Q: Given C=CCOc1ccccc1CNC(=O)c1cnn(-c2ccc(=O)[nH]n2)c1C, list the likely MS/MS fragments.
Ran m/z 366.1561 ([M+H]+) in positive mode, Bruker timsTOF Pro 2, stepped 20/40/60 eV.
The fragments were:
220.0837 8
203.0568 93
148.0653 18
147.0815 80
146.0482 6
132.0579 7
131.0497 2
129.0706 4
128.0624 3
119.0866 18
119.0516 3
117.0708 3
107.0500 13
91.0554 100
77.0402 2
